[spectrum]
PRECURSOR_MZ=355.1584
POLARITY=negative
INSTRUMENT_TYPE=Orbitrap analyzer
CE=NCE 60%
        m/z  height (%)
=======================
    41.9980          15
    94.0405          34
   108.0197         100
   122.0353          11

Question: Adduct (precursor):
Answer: [M-H]-
Question: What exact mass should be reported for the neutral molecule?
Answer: 356.1660
Question: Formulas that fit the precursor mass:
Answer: C16H22F2N4O3 (-0.9 ppm), C10H23F2N8O2P (+2.0 ppm), C19H24N4OS (-3.9 ppm); 32 CHNOPSFCl formulas within 5 ppm
Question: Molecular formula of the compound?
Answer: C16H22F2N4O3
Question: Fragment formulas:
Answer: 108.0197 C4H2N3O-; 94.0405 C4H4N3-; 41.9980 CNO-
Question: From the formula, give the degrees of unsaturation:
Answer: 7
Question: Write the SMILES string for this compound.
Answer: O=C(Nc1ccn(CC(=O)N2CCOCC2)n1)C1CCC(F)(F)CC1
